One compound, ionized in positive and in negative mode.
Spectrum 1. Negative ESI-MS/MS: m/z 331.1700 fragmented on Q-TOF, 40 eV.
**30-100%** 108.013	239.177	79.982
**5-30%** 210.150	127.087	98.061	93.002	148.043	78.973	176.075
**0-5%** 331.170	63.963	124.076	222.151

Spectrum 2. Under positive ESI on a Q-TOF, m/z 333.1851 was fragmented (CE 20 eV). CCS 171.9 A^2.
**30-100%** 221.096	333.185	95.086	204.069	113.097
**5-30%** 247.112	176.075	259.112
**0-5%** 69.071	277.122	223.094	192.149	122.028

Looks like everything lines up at 332.1773 from 331.1700 as [M-H]-; 332.1778 from 333.1851 as [M+H]+ neutral.
{"formula": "C15H28N2O4S", "fragments": "from the [M-H]- precursor, 239.177 C13H23N2O2-, 210.150 C12H20NO2-, 127.087 C6H11N2O-, 108.013 C2H6NO2S-, 79.982 H2NO2S-", "smiles": "CCS(=O)(=O)N1CCC(C(=O)NC2CCOC(C)(C)C2)CC1"}
